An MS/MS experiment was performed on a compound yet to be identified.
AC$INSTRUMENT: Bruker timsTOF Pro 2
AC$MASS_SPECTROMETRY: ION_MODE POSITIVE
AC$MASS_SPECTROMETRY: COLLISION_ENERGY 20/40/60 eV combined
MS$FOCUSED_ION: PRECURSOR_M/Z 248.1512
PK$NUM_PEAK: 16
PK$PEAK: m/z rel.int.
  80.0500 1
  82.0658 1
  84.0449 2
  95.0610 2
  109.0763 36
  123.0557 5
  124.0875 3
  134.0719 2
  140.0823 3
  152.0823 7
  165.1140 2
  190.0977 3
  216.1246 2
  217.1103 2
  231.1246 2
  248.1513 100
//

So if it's [M+H]+, the molecule itself is 248.1512 - 1.0073 = 247.1439 Da.
10 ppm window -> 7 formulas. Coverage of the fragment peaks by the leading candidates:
C9H18FN5O2 -2.1 ppm, 68%
C12H17N5O +2.5 ppm, 95%
C10H22N3O2P -4.2 ppm, 68%
C11H22ClN3O -4.9 ppm, 6%
Of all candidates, C12H17N5O explains the product ions best (+2.5 ppm, RDBE 7).
Here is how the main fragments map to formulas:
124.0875 C6H10N3+, loss of C6H8N2O
123.0557 C6H7N2O+, loss of C6H11N3
109.0763 C6H9N2+, loss of C6H9N3O
Give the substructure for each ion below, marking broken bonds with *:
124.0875 *Nc1c(C)nn(C)c1C
123.0557 *c1nc(C)cc(OC)n1
109.0763 *c1c(C)nn(C)c1C
Record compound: 4-methoxy-6-methyl-N-(1,3,5-trimethyl-1H-pyrazol-4-yl)pyrimidin-2-amine [C12H17N5O] COc1cc(C)nc(Nc2c(C)nn(C)c2C)n1
